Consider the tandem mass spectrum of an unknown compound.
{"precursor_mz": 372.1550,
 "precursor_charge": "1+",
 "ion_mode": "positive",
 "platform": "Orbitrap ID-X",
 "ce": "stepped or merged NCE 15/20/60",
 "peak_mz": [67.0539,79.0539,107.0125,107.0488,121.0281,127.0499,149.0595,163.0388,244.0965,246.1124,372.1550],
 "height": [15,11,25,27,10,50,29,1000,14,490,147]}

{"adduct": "[M+H]+", "formula": "C19H21N3O5", "smiles": "COc1cnc(OC2CCN(C(=O)c3cccc4c3OCCO4)CC2)nc1"}
